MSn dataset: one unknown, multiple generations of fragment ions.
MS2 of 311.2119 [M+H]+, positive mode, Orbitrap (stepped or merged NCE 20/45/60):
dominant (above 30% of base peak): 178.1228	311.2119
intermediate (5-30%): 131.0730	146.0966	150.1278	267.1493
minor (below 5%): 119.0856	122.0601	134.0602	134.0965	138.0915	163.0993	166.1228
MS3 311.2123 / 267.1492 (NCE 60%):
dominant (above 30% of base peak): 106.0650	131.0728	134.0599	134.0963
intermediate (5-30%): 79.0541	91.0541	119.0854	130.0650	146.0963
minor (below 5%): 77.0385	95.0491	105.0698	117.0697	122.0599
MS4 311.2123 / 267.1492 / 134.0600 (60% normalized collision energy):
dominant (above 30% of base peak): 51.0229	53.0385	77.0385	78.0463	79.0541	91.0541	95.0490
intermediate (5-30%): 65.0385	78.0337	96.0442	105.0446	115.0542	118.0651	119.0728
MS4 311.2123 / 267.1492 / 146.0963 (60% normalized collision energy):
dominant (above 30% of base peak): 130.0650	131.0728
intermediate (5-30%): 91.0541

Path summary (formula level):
C20H27N2O+, minus C3H8 gives C17H19N2O+, minus C9H11N gives C8H8NO+
C20H27N2O+, minus C3H8 gives C17H19N2O+, minus C7H7NO gives C10H12N+
{"formula": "C20H26N2O", "smiles": "CCN(CC)c1ccc(C=Nc2c(C)cc(C)cc2C)c(O)c1", "name": "5-(diethylamino)-2-[(mesitylimino)methyl]phenol"}
